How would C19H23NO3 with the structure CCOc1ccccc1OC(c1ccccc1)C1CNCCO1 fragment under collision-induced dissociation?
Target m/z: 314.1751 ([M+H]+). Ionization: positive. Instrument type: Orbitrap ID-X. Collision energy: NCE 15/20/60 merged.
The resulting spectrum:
56.049: 231 | 85.052: 158 | 91.054: 388 | 130.065: 22 | 176.107: 1000
